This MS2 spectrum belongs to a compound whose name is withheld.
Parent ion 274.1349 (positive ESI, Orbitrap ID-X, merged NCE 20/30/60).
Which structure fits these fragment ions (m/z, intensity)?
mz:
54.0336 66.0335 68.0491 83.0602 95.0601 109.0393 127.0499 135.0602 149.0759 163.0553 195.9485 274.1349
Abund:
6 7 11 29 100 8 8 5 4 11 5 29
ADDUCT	[M+H]+
FORMULA	C15H16FN3O
GROUPS	amide, benzene ring, pyrazole, aryl fluoride
SMILES	Cc1[nH]ncc1CNC(=O)C1CC1c1ccc(F)cc1
